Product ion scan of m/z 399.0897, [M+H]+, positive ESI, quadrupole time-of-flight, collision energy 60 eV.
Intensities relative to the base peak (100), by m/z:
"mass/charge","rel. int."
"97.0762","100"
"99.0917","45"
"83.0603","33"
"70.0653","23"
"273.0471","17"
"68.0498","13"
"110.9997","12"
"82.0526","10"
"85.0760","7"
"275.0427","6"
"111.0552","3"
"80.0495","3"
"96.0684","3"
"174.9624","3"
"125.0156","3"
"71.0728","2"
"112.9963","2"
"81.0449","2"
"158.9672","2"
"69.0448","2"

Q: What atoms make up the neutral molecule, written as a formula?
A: C16H19ClN4O4S
Q: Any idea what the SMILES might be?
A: Cc1cc(NC(=O)CN2CCN(S(=O)(=O)c3ccccc3Cl)CC2)no1
